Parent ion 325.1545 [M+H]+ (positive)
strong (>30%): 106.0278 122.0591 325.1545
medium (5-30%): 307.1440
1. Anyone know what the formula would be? C19H20N2O3
2. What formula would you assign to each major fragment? 307.1440 C19H19N2O2+
3. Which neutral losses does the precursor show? H2O (water) to 307.1440
4. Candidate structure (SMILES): CCCCN1C(=O)C(O)(CC(=O)c2cccnc2)c2ccccc21
5. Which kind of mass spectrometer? Orbitrap ID-X
6. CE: NCE 15
